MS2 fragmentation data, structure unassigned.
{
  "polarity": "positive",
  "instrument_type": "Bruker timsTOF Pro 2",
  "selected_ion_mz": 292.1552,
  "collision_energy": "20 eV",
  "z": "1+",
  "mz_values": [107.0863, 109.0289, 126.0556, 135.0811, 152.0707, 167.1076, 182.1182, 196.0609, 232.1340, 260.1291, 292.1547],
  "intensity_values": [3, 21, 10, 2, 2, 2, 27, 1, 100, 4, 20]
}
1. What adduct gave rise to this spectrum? [M+H]+
2. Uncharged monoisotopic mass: 291.1471
3. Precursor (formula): C16H22NO4+
4. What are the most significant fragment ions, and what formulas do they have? 260.1291 C15H18NO3+, 232.1340 C14H18NO2+, 182.1182 C10H16NO2+, 126.0556 C6H8NO2+, 109.0289 C6H5O2+
5. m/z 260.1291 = C15H18NO3+
6. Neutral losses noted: CH4O (methanol) to 260.1291
7. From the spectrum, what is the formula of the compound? C16H21NO4
8. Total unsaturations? 7
9. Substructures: ester; amide; methoxy; pyrrolidine; furan
10. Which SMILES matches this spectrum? COC(=O)C1CC2CCCCC2N1C(=O)c1occc1C
